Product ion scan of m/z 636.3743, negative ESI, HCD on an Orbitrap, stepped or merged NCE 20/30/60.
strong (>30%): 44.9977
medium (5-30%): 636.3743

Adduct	[M+HCOO]-
Candidate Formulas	C27H54FN7O2S2 (-0.6 ppm), C24H52F3N7O4S (+1.2 ppm), C33H53NO8 (-1.7 ppm), C29H49F4N5O3 (-1.8 ppm), C30H56ClFN3O3P (+4.9 ppm); 84 CHNOPSFCl formulas within 5 ppm
Formula	C33H53NO8
Precursor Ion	C34H54NO10-
Fragments	44.9977 CHO2-
Rdbe	8
Class	Lipids and lipid-like molecules > Steroids and steroid derivatives
Smiles	CC1CCC2N(C1)CC1C3CC4C(CC(=O)C5CC(OC6OC(CO)C(O)C(O)C6O)CCC54C)C3CCC1C2(C)O
Name	Imperialine 3-beta-D-glucoside
Reported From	Fritillaria eduardii
